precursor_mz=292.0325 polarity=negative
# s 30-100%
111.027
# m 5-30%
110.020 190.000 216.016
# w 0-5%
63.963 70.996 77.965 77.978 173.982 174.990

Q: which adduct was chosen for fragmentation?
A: [M-H]-
Q: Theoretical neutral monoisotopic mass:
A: 293.0392
Q: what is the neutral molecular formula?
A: C10H15NO5S2
Q: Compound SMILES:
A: COCC(NS(=O)(=O)c1sc(C)cc1C)C(=O)O
Q: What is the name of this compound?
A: 2-(3,5-dimethylthiophene-2-sulfonamido)-3-methoxypropanoic acid
Q: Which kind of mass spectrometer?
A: Bruker timsTOF Pro 2
Q: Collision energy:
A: 40 eV
Q: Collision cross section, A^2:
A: 161.6
